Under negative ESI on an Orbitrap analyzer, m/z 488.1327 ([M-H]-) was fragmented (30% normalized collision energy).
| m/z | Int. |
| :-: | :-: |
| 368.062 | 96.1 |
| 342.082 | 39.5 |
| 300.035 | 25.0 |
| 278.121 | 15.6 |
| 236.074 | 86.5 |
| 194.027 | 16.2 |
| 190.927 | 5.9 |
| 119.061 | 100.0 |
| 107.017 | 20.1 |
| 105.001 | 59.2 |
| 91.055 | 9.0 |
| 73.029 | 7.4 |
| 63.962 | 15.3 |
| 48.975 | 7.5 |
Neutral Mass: 489.1392
Precursor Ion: C23H26N3O5S2-
Fragments: 368.062 C16H18NO5S2-; 300.035 C12H14NO4S2-; 236.074 C12H14NO2S-; 119.061 C7H7N2-; 105.001 C3H5O2S-
Formula: C23H27N3O5S2
Rdbe: 12
Groups: amide, sulfone, benzene ring, pyridine
Smiles: N(=Cc1ccccc1)NC(=O)c1c(S(=O)(=O)CCC)c(S(=O)(=O)CCC)c2c(C)cccn12
